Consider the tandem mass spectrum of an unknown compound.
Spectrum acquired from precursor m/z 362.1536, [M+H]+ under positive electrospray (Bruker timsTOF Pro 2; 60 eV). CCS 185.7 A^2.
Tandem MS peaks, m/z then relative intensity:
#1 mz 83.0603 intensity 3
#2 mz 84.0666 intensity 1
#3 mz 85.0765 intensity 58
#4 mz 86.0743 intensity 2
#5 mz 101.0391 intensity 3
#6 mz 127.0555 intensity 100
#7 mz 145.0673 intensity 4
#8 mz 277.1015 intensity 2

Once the [M+H]+ adduct is accounted for, M = 362.1536 - 1.0073 = 361.1463 Da.
Accurate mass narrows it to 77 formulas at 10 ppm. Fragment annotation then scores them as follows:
C18H23N3O3S +0.9 ppm, 100%
C15H24FN3O4S -2.3 ppm, 100%
C13H18F3N7O2 -3.0 ppm, 100%
C12H24N7O2PS +3.7 ppm, 100%
C15H21F2N3O5 +3.9 ppm, 100%
Fragment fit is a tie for C18H23N3O3S and C13H18F3N7O2. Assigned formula C18H23N3O3S (+0.9 ppm, RDBE 9).
Candidate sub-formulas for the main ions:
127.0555 C10H7+, loss of C8H17N3O3S
85.0765 C4H9N2+, loss of C14H15NO3S
Matched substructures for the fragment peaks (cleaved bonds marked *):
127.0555 *c1ccc2ccccc2c1
85.0765 *N1CCN(*)CC1
All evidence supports C18H23N3O3S with the connectivity CC(C)(N)C(=O)N1CCN(S(=O)(=O)c2ccc3ccccc3c2)CC1.
